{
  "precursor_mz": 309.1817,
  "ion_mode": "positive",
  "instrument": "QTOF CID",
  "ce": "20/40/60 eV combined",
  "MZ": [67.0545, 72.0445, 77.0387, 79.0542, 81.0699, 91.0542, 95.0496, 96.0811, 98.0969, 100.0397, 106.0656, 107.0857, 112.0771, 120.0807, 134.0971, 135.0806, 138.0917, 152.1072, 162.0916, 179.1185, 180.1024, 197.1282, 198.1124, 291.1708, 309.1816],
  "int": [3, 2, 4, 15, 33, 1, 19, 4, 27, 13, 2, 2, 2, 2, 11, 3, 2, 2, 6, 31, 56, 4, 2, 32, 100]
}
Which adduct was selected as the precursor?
[M+H]+
Uncharged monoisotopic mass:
308.1736
Candidate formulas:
C16H24N2O4 (+2.6 ppm), C11H25ClN6O2 (+5.4 ppm), C16H27ClF2O (+8.4 ppm); 22 CHNOPSFCl formulas within 10 ppm
Neutral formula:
C16H24N2O4
What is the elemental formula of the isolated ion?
C16H25N2O4+
Substructures:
carboxylic acid, amide
2D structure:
CC(C)(C)c1cnc(CCC(=O)NC2CCCC2C(=O)O)o1
